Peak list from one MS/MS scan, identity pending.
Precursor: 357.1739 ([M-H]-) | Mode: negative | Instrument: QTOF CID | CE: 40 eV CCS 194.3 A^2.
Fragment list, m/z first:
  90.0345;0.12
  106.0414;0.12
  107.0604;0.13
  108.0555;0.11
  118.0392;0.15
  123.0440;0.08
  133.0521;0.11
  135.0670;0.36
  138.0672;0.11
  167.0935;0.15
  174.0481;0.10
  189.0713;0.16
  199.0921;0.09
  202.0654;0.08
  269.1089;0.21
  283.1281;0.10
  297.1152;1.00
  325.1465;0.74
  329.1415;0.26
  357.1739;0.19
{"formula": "C19H23FN4O2", "smiles": "COC1CN(C(=O)C2(Cc3cccc(F)c3)CCC2)CC1c1c[nH]nn1", "name": "4-[(3S,4S)-1-{1-[(3-fluorophenyl)methyl]cyclobutanecarbonyl}-4-methoxypyrrolidin-3-yl]-1H-1,2,3-triazole"}
